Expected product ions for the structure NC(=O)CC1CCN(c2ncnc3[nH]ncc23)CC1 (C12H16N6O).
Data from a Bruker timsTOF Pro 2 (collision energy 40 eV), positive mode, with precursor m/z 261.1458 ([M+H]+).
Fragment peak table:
peak_list <- data.frame(mz_array = c(136.0628, 137.0467, 148.0629, 200.0938, 244.1207, 261.1470),
  intensity_array = c(232, 108, 380, 1000, 192, 395))
